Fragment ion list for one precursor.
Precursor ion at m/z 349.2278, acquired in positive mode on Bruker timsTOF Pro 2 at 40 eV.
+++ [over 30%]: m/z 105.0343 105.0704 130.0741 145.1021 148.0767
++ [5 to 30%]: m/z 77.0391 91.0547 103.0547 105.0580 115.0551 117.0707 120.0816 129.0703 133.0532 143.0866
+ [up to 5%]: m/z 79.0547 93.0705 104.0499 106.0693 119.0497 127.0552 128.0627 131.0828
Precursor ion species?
[M+H]+
Which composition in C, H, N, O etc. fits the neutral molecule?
C23H28N2O
Structure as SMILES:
Cc1ccccc1C1CC(N(C(=O)c2ccc(C(C)N)cc2)C2CC2)C1
